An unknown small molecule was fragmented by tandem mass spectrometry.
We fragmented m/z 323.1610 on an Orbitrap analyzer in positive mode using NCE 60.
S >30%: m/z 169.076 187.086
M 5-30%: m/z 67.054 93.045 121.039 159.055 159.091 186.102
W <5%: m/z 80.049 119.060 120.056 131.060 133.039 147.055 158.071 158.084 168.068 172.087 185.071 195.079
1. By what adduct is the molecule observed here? [M+H]+
2. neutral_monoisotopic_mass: 322.1542
3. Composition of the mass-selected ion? C17H19N6O+
4. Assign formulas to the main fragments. 187.086 C11H11N2O+; 169.076 C11H9N2+; 159.091 C10H11N2+
5. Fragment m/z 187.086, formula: C11H11N2O+
6. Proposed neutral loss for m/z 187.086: C6H8N4
7. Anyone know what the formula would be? C17H18N6O
8. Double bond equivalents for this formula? 12
9. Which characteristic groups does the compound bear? amide; aniline nitrogen; pyridine; piperidine
10. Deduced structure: n1nc2ccccn2c1C1CCN(c2ccncc2C(N)=O)CC1
